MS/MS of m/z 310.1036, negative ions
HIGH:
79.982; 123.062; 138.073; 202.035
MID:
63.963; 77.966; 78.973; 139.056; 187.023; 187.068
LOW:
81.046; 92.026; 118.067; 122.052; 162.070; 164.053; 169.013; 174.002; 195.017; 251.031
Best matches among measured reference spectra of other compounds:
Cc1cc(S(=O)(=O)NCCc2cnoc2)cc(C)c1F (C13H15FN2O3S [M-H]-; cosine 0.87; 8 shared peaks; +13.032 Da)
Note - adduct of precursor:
[M-H]-
Determine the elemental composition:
C14H18FN3O2S
Best-matching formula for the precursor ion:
C14H17FN3O2S-
Fragment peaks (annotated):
202.035 C8H9FNO2S-, 187.023 C8H8FO2S-, 123.062 C8H8F-, 79.982 H2NO2S-, 78.973 HNO2S-, 77.966 NO2S-, 63.963 O2S-
Inferred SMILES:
Cc1cc(S(=O)(=O)NC(C)c2cnn(C)c2)cc(C)c1F
Name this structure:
4-fluoro-3,5-dimethyl-N-[1-(1-methyl-1H-pyrazol-4-yl)ethyl]benzene-1-sulfonamide
Instrument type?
Bruker timsTOF Pro 2
Which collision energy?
60 eV
CCS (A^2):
171.6
